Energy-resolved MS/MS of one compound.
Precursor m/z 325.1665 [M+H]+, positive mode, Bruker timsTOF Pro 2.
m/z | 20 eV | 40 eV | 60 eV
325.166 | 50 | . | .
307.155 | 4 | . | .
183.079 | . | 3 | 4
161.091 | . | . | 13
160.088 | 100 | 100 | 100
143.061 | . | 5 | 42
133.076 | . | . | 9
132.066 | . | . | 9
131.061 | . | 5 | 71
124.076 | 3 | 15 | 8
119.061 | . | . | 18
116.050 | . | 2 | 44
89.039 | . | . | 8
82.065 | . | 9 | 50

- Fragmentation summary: 160.088 C9H10N3+, 143.061 C9H7N2+, 124.076 C7H10NO+, 119.061 C7H7N2+, 116.050 C8H6N+, 82.065 C5H8N+
- What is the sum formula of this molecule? C18H20N4O2
- Identify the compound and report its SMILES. Cc1noc(C)c1C(C)CC(=O)Nc1ccccc1-c1ncc[nH]1
